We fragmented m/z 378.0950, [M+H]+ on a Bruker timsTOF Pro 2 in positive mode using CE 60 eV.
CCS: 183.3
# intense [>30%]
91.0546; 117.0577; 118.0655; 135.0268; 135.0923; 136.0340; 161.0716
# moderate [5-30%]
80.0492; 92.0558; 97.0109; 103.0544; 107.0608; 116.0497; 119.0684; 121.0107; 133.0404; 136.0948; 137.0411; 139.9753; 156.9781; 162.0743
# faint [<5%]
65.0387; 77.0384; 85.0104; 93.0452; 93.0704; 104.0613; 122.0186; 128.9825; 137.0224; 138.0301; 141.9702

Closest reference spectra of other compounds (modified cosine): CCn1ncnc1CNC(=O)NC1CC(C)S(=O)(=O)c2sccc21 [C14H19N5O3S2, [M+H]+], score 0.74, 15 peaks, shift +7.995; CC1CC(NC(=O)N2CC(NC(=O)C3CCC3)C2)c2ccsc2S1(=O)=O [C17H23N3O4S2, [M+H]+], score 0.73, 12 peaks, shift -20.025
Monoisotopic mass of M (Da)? 377.0868
Formula: C17H19N3O3S2
Report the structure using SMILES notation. CC1CC(NC(=O)Nc2cccc(C3CC3)n2)c2ccsc2S1(=O)=O
